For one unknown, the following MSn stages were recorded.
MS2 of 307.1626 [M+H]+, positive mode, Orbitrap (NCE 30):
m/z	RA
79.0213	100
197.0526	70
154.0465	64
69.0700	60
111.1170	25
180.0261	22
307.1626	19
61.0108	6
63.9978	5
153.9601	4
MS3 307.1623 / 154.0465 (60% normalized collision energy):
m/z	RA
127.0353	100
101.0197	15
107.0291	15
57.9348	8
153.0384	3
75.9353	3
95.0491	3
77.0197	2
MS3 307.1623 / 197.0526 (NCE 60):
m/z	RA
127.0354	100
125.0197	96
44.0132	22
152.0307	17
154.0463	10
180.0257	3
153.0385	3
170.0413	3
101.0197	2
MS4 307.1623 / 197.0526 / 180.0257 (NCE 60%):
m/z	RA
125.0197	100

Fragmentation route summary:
C17H21F2N2O+, minus C9H15NO gives C8H6F2N+
C17H21F2N2O+, minus C8H14 gives C9H7F2N2O+, minus H3N gives C9H4F2NO+
- What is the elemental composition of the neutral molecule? C17H20F2N2O
- Write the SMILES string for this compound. CC1(C)CCC(NC(=O)c2cc3c(F)cc(F)cc3[nH]2)CC1
